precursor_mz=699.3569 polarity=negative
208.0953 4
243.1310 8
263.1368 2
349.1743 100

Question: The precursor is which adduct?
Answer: [2M-H]-
Question: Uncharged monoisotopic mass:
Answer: 350.1817
Question: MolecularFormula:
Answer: C16H25F3N2O3
Question: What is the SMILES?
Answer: CC(CC(=O)O)N1CCN(C(=O)C2CCCC(C(F)(F)F)C2)CC1
Question: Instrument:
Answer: Bruker timsTOF Pro 2
Question: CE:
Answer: stepped 20/40/60 eV
Question: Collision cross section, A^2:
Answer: 268.1
